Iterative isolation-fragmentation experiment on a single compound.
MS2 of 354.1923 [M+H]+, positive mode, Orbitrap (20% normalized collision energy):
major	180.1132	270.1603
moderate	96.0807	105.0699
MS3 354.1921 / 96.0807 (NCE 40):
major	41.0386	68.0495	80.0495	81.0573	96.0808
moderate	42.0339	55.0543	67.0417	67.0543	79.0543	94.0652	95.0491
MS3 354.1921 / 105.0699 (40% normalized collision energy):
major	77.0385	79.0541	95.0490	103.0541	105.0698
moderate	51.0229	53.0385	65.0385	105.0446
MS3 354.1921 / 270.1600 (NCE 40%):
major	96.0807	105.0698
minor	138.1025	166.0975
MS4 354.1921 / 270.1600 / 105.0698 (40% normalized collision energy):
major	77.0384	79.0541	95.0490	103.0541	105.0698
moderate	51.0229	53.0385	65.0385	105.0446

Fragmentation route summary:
C19H24N5O2+, minus C13H14N4O2 gives C6H10N+
C19H24N5O2+, minus C11H15N5O2 gives C8H9+
C19H24N5O2+, minus C3H4N2O gives C16H20N3O+, minus C8H11N3O gives C8H9+
Predicted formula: C19H23N5O2
Structural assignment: Cc1ccc(Cc2noc(CN3CCCCC3c3nc(C)no3)n2)cc1
